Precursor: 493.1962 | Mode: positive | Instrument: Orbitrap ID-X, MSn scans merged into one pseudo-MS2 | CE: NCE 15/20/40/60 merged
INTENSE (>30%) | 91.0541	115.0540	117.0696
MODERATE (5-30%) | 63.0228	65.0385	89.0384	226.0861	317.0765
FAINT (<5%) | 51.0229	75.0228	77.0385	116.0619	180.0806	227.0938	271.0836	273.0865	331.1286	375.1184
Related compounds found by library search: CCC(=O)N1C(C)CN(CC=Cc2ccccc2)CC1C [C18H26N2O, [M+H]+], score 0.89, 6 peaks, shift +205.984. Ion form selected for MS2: [M+H]+. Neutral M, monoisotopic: 492.1897. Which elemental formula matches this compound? C27H28N2O7. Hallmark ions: 91.0541 = benzyl/tropylium. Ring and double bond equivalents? 15. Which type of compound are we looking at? Pyridines and derivatives / Hydropyridines. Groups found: ester; methoxy; nitro; benzene ring. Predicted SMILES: COCCOC(=O)C1=C(C)NC(C)=C(C(=O)OCC=Cc2ccccc2)C1c1cccc([N+](=O)[O-])c1. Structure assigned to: cilnidipine.
